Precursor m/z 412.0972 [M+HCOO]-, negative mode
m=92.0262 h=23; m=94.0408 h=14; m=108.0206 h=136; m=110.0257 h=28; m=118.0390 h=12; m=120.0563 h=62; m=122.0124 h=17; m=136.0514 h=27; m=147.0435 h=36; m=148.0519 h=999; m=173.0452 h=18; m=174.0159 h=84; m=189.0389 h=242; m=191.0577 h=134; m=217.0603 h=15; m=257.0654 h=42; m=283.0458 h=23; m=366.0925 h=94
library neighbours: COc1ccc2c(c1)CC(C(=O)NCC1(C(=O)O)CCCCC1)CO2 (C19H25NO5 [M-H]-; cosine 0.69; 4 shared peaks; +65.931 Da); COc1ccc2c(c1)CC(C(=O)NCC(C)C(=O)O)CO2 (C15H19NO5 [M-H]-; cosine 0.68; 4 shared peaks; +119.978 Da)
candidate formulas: C20H10FN7 (+2.2 ppm), C14H12F3N7O2 (-4.0 ppm), C15H17N3O8 (-7.0 ppm), C10H20ClF2N3O7 (+8.8 ppm); 116 CHNOPSFCl formulas within 10 ppm
formula: C14H12F3N7O2
neutral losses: CH2O2 (formic acid from the adduct) to 366.0925
rdbe: 11
smiles: Cn1cc(-c2noc(C3CC(=O)N(c4cn[nH]c4)C3)n2)c(C(F)(F)F)n1
instrument: Bruker timsTOF Pro 2
collision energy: 40 eV
ccs: 187.9
